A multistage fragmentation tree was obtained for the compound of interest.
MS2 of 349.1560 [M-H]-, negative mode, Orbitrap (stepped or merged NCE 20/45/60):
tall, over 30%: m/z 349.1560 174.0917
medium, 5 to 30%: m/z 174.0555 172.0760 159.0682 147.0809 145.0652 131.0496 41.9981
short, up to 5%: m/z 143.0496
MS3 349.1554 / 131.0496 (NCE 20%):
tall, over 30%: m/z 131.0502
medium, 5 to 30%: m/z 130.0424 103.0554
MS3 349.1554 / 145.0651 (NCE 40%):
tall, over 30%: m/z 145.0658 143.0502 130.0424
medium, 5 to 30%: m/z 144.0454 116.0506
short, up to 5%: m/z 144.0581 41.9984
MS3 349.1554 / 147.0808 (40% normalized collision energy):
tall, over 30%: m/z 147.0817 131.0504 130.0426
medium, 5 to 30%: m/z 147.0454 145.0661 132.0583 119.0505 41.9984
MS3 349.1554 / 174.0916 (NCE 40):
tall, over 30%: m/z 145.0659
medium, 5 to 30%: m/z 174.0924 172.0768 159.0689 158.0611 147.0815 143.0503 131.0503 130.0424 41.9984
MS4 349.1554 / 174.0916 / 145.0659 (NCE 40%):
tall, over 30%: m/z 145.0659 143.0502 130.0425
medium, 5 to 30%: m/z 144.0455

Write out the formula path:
C21H21N2O3-, minus C12H14N2O2 gives C9H7O-
C21H21N2O3-, minus C11H12N2O2 gives C10H9O-
C21H21N2O3-, minus C11H10N2O2 gives C10H11O-
C21H21N2O3-, minus C10H9NO2 gives C11H12NO-, minus CH3N gives C10H9O-
- Which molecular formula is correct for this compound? C21H22N2O3
- SMILES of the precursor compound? NC(=O)c1ccccc1CCC(=O)N1Cc2ccc(O)cc2C2(CC2)C1
